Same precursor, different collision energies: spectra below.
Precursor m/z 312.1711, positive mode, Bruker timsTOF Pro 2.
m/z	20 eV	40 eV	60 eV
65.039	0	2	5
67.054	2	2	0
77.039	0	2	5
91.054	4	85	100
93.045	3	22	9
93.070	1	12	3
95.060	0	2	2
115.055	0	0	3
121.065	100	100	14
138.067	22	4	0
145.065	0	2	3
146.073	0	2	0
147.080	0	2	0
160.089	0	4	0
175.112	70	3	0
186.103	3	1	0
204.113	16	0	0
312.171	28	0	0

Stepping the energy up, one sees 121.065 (C8H9O+) lose its lead to 91.054 (C7H7+).
Question: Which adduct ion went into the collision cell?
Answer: [M+H]+
Question: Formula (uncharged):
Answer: C18H21N3O2
Question: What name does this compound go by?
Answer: N-{[1-(2-methoxyphenyl)cyclobutyl]methyl}-5-methylpyrazine-2-carboxamide
Question: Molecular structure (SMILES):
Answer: COc1ccccc1C1(CNC(=O)c2cnc(C)cn2)CCC1
